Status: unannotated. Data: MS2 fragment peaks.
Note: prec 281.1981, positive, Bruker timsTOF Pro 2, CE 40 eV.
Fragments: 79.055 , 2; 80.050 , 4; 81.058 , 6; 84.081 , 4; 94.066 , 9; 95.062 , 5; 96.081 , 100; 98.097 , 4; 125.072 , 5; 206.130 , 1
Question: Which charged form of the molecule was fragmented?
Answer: [M+H]+
Question: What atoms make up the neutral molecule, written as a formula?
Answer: C14H24N4O2
Question: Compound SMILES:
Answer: COC(C(=O)N(C)C1CCN(C)CC1)c1cnn(C)c1
Question: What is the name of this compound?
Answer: 2-methoxy-N-methyl-2-(1-methyl-1H-pyrazol-4-yl)-N-(1-methylpiperidin-4-yl)acetamide
